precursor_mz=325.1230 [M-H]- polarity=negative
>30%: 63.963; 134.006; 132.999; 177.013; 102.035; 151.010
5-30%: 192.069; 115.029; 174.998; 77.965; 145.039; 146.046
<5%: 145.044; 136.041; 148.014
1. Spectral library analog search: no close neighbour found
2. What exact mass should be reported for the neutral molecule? 326.1300
3. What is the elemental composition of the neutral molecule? C15H22N2O4S
4. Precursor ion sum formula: C15H21N2O4S-
5. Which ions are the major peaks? 134.006 C7H4NS-; 102.035 C7H4N-; 63.963 O2S-
6. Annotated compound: 3-{[(4-methyloxan-4-yl)methanesulfonamido]methyl}benzamide
7. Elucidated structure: CC1(CS(=O)(=O)NCc2cccc(C(N)=O)c2)CCOCC1
8. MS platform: Bruker timsTOF Pro 2
9. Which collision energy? 60 eV
10. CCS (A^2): 178.4
